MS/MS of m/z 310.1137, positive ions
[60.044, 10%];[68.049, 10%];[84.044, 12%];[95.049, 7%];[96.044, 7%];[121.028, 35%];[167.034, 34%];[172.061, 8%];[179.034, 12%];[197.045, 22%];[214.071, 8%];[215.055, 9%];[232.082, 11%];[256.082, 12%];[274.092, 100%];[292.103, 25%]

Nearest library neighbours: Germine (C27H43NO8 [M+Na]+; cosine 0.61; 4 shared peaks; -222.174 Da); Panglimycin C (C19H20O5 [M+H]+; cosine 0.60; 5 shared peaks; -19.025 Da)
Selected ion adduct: [M+H]+
Which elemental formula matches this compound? C11H19NO9
How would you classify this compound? Organic oxygen compounds > Organooxygen compounds > Carbohydrates and carbohydrate conjugates
Molecular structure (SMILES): CC(=O)NC1C(O)CC(O)(C(=O)O)OC1C(O)C(O)CO
Proper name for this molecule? N-acetylneuraminic acid
MS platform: Orbitrap ID-X
Collision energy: merged NCE 15/20/60
